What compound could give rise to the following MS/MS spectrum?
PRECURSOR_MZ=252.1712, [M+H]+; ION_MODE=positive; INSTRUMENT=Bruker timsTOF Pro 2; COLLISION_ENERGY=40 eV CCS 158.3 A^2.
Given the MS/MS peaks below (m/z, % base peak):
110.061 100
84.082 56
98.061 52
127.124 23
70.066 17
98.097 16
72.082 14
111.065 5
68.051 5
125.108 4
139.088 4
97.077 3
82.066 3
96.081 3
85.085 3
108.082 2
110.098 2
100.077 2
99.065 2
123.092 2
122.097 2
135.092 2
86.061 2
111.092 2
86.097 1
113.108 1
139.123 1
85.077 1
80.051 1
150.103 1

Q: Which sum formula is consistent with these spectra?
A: C13H21N3O2
Q: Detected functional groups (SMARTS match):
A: lactam; tertiary amine
Q: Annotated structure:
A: CCC1C(=O)NCCCN1Cc1oc(C)nc1C
Q: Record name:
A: (3R)-4-[(2,4-dimethyl-1,3-oxazol-5-yl)methyl]-3-ethyl-1,4-diazepan-2-one
